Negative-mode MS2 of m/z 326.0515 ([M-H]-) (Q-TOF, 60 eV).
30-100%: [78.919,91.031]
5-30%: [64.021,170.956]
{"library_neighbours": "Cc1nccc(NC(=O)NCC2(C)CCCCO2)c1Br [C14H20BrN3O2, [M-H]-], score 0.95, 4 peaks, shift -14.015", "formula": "C13H18BrN3O2", "fragments": "170.956 C5H4BrN2-, 91.031 C5H3N2-, 78.919 Br-", "smiles": "c1cncc(Br)c1NC(=O)NCC1(O)CCCCC1"}
